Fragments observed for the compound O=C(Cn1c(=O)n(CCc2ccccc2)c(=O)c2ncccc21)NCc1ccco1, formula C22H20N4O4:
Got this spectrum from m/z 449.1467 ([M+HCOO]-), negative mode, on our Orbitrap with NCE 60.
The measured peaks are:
41.998 / 11
44.998 / 17
93.045 / 5
96.045 / 4
133.040 / 27
146.035 / 14
148.051 / 14
162.030 / 100
176.046 / 11
228.077 / 2
252.113 / 4
256.072 / 3
266.093 / 40
280.108 / 4
